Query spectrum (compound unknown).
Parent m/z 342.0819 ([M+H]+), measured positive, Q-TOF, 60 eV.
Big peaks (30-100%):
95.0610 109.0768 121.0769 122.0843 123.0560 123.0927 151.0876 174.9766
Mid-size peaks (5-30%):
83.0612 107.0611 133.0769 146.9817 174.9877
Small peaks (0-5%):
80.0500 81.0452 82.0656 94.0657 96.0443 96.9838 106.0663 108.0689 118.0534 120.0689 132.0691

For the [M+H]+ case the neutral comes to 342.0819 - 1.0073 = 341.0746 Da.
Accurate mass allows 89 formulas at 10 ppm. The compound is C15H14ClF2N3O2 (+1.1 ppm, 9 rings plus double bonds).
Annotated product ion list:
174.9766 C7H2ClF2O+, loss of C8H13N3O
146.9817 C6H2ClF2+, loss of C9H13N3O2
122.0843 C7H10N2+, loss of C8H5ClF2NO2
83.0612 C4H7N2+, loss of C11H8ClF2NO2
81.0452 C4H5N2+, loss of C11H10ClF2NO2
80.0500 C5H6N+, loss of C10H9ClF2N2O2
Substructure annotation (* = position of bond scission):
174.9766 *C(=O)c1cc(F)c(F)cc1Cl
146.9817 *c1cc(F)c(F)cc1Cl
83.0612 *c1nc(C)c[nH]1
81.0452 *c1nc(C)c[nH]1
Record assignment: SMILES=Cc1c[nH]c(C2(NC(=O)c3cc(F)c(F)cc3Cl)CCOC2)n1; formula=C15H14ClF2N3O2
